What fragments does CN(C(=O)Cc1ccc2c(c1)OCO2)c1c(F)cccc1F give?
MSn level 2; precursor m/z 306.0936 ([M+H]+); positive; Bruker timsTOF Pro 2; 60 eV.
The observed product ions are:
High	77.0386 [C6H5+]	95.0295 [C6H4F+]	135.0445 [C8H7O2+]	142.0469 [C7H6F2N+]
Mid	75.0230 [C6H3+]	79.0542 [C6H7+]	102.0343 [C7H4N+]	105.0339 [C7H5O+]	122.0397 [C7H5FN+]	127.0232 [C6H3F2N+]	129.0387 [C6H5F2N+]	140.0309 [C7H4F2N+]	155.0182 [C7H3F2NO+]
Low	74.0153 [C6H2+]	121.0293	127.0355 [C7H5F2+]
